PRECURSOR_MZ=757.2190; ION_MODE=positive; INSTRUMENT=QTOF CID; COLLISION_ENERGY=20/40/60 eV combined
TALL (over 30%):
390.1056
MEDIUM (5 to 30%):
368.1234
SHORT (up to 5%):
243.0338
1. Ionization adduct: [2M+Na]+
2. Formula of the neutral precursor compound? C17H16F3N3O3
